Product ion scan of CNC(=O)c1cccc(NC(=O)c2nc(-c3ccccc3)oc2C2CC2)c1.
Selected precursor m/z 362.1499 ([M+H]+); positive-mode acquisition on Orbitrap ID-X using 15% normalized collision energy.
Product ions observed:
mz,intensity
120.0444,7
133.0760,8
184.0758,4
212.0708,5
225.1025,4
230.0813,100
331.1079,14
362.1496,12
